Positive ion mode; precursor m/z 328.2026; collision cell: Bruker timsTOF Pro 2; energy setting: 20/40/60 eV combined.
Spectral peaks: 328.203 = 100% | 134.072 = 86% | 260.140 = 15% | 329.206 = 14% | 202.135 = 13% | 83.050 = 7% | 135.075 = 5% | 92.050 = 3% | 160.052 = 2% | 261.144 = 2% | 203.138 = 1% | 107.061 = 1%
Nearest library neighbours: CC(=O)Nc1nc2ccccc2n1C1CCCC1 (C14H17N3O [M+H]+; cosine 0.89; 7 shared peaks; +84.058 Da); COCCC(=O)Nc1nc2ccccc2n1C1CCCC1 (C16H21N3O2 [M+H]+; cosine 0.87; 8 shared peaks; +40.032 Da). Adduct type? [M+H]+. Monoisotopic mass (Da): 327.1947. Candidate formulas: C19H25N3O2 (+2.0 ppm), C15H31ClFNO3 (-7.1 ppm), C12H30N3O5P (+9.2 ppm); 27 CHNOPSFCl formulas within 10 ppm. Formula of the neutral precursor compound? C19H25N3O2. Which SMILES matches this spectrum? O=C(CC1CCOCC1)Nc1nc2ccccc2n1C1CCCC1. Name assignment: N-(1-cyclopentyl-1H-1,3-benzodiazol-2-yl)-2-(oxan-4-yl)acetamide.
